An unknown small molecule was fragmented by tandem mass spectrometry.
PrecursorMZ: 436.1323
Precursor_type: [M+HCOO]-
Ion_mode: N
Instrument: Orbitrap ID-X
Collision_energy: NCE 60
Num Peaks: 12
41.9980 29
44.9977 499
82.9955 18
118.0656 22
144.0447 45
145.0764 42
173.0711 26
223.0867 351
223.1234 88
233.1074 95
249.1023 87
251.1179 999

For [M+HCOO]- the neutral molecule weighs 436.1323 - 44.9982 = 391.1341.
Of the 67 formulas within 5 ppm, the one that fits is C22H21N3O2S (-3.5 ppm, RDBE 14).
Peak-by-peak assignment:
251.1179 C16H15N2O-, loss of C7H7NO3S
249.1023 C16H13N2O-, loss of C7H9NO3S
233.1074 C16H13N2-, loss of C7H9NO4S
223.1234 C15H15N2-, loss of C8H7NO4S
223.0867 C14H11N2O-, loss of C9H11NO3S
145.0764 C9H9N2-, loss of C14H13NO4S
The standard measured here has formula C22H21N3O2S and structure C1CCc2ccc(NC(=O)NCc3cccs3)cc2N1C(=O)c1ccccc1.
